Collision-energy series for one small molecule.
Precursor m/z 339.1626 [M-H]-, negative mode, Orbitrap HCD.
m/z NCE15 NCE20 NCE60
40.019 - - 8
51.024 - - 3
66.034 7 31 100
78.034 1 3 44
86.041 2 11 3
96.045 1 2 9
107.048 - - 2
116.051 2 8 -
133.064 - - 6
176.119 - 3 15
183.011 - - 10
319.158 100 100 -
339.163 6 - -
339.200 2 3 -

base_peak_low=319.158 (C16H20FN4O2-); base_peak_high=66.034 (C4H4N-)
Annotate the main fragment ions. 319.158 C16H20FN4O2-; 176.119 C10H14N3-; 86.041 C4H5FN-; 78.034 C5H4N-; 66.034 C4H4N-. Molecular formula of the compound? C16H22F2N4O2. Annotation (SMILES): O=C(Nc1ccc(N2CCCCC2)nc1)N1CCOCC(F)(F)C1.
